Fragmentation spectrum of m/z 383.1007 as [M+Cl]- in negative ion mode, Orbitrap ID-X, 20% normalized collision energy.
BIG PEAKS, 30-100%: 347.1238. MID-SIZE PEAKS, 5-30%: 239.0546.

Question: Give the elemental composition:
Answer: C16H15F3N6
Question: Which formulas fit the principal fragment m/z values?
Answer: 347.1238 C16H14F3N6-; 239.0546 C10H6F3N4-
Question: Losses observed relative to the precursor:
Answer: ClH (hydrogen chloride) to 347.1238
Question: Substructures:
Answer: pyridine; pyrazole; pyrimidine; trifluoromethyl
Question: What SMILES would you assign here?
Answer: Cc1c(CNc2cc(C(F)(F)F)nc(-c3cccnc3)n2)cnn1C
